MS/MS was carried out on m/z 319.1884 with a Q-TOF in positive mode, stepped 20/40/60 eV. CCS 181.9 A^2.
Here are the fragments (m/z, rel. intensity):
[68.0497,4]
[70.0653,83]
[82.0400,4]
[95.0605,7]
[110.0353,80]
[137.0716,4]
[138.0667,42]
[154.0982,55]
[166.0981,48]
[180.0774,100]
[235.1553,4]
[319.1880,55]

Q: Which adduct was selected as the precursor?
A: [M+H]+
Q: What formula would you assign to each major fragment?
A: 180.0774 C8H10N3O2+, 166.0981 C8H12N3O+, 154.0982 C7H12N3O+, 110.0353 C4H4N3O+, 70.0653 C4H8N+
Q: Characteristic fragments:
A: 70.0653 = pyrrolinium (proline/pyrrolidine immonium)
Q: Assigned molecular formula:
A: C15H22N6O2
Q: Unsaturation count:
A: 8
Q: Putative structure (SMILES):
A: Cc1nc(C2CCCN2C(=O)Nc2cnn(CC(C)C)c2)no1
